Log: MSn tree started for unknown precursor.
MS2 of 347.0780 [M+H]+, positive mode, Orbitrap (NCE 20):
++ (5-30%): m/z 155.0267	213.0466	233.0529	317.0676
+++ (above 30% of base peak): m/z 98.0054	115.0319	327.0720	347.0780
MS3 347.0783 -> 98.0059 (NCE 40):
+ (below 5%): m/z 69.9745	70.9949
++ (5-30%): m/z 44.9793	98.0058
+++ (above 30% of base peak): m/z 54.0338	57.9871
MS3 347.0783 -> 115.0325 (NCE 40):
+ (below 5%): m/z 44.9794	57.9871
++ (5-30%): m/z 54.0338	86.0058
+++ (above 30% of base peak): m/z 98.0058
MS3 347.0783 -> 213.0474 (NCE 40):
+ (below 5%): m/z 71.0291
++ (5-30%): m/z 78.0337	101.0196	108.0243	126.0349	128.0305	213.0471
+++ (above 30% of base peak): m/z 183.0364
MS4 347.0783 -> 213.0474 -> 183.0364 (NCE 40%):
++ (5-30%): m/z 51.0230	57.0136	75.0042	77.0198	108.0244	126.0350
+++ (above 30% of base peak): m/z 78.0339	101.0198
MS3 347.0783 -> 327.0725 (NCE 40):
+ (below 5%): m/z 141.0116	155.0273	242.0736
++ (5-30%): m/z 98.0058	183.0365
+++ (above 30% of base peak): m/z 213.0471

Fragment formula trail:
C13H14F3N4O2S+ -(C9H10F3N3O2)-> C4H4NS+
C13H14F3N4O2S+ -(C9H7F3N2O2)-> C4H7N2S+
C13H14F3N4O2S+ -(C4H7FN2S)-> C9H7F2N2O2+ -(CH2O)-> C8H5F2N2O+
C13H14F3N4O2S+ -(FH)-> C13H13F2N4O2S+
Empirical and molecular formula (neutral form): C13H13F3N4O2S
Proposed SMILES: c12c(c(C(F)(F)F)nn1CC(=O)NCc1nccs1)COCC2
